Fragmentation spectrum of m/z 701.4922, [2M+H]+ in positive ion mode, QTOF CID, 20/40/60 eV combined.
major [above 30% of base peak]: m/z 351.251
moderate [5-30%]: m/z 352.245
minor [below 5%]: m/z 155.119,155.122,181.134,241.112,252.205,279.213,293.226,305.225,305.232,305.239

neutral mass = 350.2430
formula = C17H30N6O2
fragments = 351.251 C17H31N6O2+, 181.134 C10H17N2O+, 155.119 C8H15N2O+
smiles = CN1CCN(C(=O)CCNC2CCCCC2n2cc(CO)nn2)CC1
